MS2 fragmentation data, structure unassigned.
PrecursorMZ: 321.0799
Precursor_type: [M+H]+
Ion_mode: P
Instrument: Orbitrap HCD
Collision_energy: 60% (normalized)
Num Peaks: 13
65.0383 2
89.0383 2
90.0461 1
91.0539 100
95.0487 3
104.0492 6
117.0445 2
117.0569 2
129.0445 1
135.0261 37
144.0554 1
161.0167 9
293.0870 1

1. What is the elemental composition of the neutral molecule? C17H12N4OS
2. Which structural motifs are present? benzene ring
3. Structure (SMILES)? O=c1c(-c2ccccc2)nnc2sc(Cc3ccccc3)nn12
